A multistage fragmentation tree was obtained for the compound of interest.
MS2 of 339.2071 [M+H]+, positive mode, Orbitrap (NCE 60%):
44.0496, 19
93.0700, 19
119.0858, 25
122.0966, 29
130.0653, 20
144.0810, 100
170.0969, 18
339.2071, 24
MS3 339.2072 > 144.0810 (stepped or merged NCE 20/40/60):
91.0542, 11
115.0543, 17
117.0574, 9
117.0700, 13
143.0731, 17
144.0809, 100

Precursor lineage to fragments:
C21H27N2O2+ -(C11H17NO2)-> C10H10N+
formula: C21H26N2O2
np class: Alkaloids; Tryptophan alkaloids
smiles: CCC1CC2CN3CCc4c([nH]c5ccccc45)C(C(=O)OC)(C2)C13
name: Coronaridine
